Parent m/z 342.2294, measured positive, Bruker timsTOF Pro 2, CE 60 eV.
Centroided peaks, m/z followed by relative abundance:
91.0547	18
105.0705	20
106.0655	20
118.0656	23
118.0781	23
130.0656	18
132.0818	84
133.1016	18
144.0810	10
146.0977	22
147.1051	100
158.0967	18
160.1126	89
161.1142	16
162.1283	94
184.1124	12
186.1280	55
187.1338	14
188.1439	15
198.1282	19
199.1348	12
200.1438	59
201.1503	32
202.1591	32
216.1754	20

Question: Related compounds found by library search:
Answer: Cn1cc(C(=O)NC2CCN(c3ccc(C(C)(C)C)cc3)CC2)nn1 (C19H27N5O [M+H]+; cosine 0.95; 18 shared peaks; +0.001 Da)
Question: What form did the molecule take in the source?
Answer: [M+H]+
Question: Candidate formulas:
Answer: C19H27N5O (+1.7 ppm), C11H31N7O3S (+3.6 ppm), C18H31NO5 (+5.6 ppm), C19H32FNOS (+9.6 ppm); 18 CHNOPSFCl formulas within 10 ppm
Question: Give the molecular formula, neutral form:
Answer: C19H27N5O
Question: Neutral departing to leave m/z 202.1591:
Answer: C5H8N4O
Question: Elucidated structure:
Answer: Cc1n[nH]nc1C(=O)NC1CCN(c2ccc(C(C)(C)C)cc2)CC1
Question: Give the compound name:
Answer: N-[1-(4-tert-butylphenyl)piperidin-4-yl]-5-methyl-2H-1,2,3-triazole-4-carboxamide
